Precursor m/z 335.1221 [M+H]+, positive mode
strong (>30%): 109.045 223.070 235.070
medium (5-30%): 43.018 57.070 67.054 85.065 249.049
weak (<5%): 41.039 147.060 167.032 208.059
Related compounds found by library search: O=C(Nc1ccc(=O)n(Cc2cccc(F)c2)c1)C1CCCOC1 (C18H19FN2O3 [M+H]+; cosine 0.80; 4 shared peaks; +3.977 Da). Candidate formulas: C17H19FN2O2S (-0.9 ppm), C9H23N2O9P (+2.1 ppm), C11H22Cl2F2N4O (+2.8 ppm), C12H22N4O3S2 (+4.5 ppm), C16H18N2O6 (-5.0 ppm); 36 CHNOPSFCl formulas within 5 ppm. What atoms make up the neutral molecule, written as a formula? C17H19FN2O2S. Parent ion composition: C17H20FN2O2S+. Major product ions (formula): 249.049 C12H10FN2OS+, 235.070 C12H12FN2S+, 223.070 C11H12FN2S+, 109.045 C7H6F+, 85.065 C5H9O+, 67.054 C5H7+, 57.070 C4H9+, 43.018 C2H3O+. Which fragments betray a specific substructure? 109.045 = fluorobenzyl, 57.070 = butyl cation. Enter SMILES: Cc1nc(NC(=O)C2CCCOC2)sc1Cc1ccc(F)cc1. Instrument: Orbitrap ID-X. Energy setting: NCE 60.
